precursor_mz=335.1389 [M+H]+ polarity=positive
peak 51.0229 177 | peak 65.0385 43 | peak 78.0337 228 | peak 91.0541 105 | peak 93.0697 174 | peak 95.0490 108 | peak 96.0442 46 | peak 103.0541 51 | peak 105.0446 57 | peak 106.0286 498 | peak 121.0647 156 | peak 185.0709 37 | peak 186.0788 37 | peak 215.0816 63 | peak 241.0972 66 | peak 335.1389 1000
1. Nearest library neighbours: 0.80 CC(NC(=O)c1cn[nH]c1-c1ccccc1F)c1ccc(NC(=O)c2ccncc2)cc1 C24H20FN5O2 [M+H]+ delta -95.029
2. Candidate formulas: C20H18N2O3 (-0.4 ppm), C13H23F4O3P (-1.4 ppm), C14H19N6O2P (+2.7 ppm), C14H24Cl2N4O (-3.3 ppm); 31 CHNOPSFCl formulas within 5 ppm
3. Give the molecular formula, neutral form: C20H18N2O3
4. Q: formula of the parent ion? C20H19N2O3+
5. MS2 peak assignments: 241.0972 C14H13N2O2+, 215.0816 C12H11N2O2+, 121.0647 C8H9O+, 106.0286 C6H4NO+, 95.0490 C6H7O+, 93.0697 C7H9+, 91.0541 C7H7+, 78.0337 C5H4N+
6. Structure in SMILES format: O=C(Nc1cccc(OCCOc2ccccc2)c1)c1cccnc1
7. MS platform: Orbitrap ID-X, MSn scans merged into one pseudo-MS2
8. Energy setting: stepped or merged NCE 20/40/45/60
